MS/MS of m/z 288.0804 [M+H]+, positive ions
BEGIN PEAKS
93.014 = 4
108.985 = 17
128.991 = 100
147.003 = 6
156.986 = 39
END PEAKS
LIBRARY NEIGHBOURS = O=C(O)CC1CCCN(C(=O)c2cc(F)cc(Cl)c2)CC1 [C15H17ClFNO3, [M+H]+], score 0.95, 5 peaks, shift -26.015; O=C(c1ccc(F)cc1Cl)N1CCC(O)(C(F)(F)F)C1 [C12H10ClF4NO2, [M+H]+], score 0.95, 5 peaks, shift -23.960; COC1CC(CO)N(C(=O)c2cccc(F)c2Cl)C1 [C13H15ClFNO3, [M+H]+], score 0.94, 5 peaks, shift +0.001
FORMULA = C13H15ClFNO3
FRAGMENTS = 156.986 C7H3ClFO+; 128.991 C6H3ClF+; 93.014 C6H2F+
GROUPS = ester, amide, methoxy, benzene ring, aryl fluoride, aryl chloride
SMILES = CC(C)(CNC(=O)c1cccc(F)c1Cl)C(=O)OC
INSTRUMENT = Bruker timsTOF Pro 2
COLLISION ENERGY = 60 eV
